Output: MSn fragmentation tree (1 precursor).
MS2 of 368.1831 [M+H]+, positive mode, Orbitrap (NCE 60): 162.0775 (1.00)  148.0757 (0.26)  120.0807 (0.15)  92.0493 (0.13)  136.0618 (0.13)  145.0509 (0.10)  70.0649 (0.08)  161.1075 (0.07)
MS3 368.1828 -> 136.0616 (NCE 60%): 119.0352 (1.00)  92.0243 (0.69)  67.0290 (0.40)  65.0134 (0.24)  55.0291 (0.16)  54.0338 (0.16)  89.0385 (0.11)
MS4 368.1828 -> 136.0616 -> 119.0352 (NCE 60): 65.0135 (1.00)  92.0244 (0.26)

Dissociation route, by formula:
C18H22N7O2+ -(C13H16N2O2)-> C5H6N5+ -(H3N)-> C5H3N4+
What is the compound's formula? C18H21N7O2. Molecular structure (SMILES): CC(C(=O)N(C)C1CCOC1c1cccnc1)n1cnc2c(N)ncnc21.
